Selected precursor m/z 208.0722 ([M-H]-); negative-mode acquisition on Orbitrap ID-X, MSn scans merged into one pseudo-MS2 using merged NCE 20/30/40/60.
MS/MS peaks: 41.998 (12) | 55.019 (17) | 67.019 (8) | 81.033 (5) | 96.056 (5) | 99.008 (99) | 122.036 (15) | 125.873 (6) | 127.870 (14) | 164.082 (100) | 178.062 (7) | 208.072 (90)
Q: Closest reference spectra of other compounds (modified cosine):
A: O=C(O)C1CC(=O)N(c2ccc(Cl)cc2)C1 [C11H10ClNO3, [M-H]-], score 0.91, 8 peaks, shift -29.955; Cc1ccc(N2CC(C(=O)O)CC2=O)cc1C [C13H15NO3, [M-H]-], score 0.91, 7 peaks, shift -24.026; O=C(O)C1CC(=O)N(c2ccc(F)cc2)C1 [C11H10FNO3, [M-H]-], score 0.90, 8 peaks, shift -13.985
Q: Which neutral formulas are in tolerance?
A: C7H13F2N3S (-1.7 ppm), C9H11N3O3 (-2.7 ppm)
Q: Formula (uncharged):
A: C9H11N3O3
Q: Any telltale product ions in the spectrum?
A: 41.998 = cyanate
Q: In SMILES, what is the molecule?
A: Cn1ccc(N2CC(C(=O)O)CC2=O)n1
